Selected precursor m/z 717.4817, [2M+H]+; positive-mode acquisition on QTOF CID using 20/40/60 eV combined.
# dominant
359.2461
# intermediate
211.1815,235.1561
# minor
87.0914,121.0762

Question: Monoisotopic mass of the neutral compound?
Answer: 358.2369
Question: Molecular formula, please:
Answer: C20H30N4O2
Question: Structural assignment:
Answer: C(=O)(C1CCc2[nH]ncc2C1)N1CCN(C(=O)CCC2CCCC2)CC1
